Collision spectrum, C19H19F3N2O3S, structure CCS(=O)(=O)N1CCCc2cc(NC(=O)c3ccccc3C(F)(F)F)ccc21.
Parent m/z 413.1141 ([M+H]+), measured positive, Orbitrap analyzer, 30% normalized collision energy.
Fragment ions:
strong (>30%): 319.1052 [C17H14F3N2O+]
medium (5-30%): 173.0208 [C8H4F3O+] 300.1068
weak (<5%): 148.0754 [C9H10NO+] 168.9647 279.0928 [C17H12FN2O+] 299.0990 [C17H13F2N2O+] 320.1103 393.1074 [C19H19F2N2O3S+]
